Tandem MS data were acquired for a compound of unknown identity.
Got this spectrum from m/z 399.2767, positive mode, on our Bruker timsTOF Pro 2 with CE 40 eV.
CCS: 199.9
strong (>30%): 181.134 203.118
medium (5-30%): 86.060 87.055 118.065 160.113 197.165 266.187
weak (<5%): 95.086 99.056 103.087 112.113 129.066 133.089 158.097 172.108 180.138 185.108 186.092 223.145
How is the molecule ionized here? [M+H]+. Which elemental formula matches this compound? C23H34N4O2. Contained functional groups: amide; aniline nitrogen; urea; benzene ring; piperazine. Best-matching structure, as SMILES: CC(=O)N1CCN(C(=O)NCCN2c3ccccc3CC2C)CC12CCCCC2.
